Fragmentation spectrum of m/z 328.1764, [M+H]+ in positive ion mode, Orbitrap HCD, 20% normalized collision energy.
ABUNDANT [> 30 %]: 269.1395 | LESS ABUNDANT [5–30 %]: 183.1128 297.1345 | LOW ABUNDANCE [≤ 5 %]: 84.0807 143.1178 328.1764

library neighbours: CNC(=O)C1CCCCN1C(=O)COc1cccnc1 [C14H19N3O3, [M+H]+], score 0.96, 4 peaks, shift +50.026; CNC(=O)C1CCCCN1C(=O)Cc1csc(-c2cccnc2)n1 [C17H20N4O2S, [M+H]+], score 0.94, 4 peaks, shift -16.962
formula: C17H21N5O2
fragments: 297.1345 C16H17N4O2+, 269.1395 C15H17N4O+, 183.1128 C9H15N2O2+
diagnostic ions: 84.0807 = tetrahydropyridinium (piperidine type)
smiles: c1nc(-c2ccccc2)nn1CC(=O)N1CCCCC1C(=O)NC
